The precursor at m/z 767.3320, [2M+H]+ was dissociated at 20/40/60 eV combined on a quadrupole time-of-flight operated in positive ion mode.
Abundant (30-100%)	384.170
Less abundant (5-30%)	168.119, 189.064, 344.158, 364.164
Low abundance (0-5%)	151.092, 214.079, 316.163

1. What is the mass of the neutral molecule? 383.1621
2. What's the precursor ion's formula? C38H43F8N6O2+
3. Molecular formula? C19H21F4N3O
4. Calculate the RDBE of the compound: 9
5. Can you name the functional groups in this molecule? amide; benzene ring; pyrazole; trifluoromethyl; aryl fluoride
6. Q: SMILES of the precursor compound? CC(C)(CNC(=O)C1CCc2[nH]nc(C(F)(F)F)c2C1)c1cccc(F)c1
7. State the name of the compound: N-[2-(3-fluorophenyl)-2-methylpropyl]-3-(trifluoromethyl)-4,5,6,7-tetrahydro-1H-indazole-5-carboxamide
